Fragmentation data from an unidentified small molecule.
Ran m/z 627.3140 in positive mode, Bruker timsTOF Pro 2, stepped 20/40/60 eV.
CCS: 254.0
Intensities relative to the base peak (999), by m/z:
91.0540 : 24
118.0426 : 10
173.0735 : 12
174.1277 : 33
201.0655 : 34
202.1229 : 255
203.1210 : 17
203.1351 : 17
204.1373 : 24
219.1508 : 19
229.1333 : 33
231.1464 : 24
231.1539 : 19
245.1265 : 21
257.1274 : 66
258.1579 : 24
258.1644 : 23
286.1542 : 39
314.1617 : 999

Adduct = [2M+H]+
Precursor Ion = C32H39N10O4+
Fragments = 314.1617 C16H20N5O2+, 229.1333 C14H17N2O+, 202.1229 C13H16NO+, 201.0655 C11H9N2O2+, 174.1277 C12H16N+
Formula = C16H19N5O2
Groups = amide; benzene ring; piperidine
Smiles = O=C(NCc1ccc(C(=O)N2CCCCC2)cc1)c1c[nH]nn1
